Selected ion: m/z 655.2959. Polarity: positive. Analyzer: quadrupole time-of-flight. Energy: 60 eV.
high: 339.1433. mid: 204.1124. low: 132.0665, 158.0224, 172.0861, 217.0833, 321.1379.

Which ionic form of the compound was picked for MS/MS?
[2M+Na]+
Write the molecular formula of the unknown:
C16H20N4O3
Precursor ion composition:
C32H40N8NaO6+
Fragment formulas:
339.1433 C16H20N4NaO3+; 204.1124 C11H14N3O+
Key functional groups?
amide; pyridine; imidazole
Q: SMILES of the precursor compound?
CCn1ccnc1C1OCCC1NC(=O)COc1cccnc1
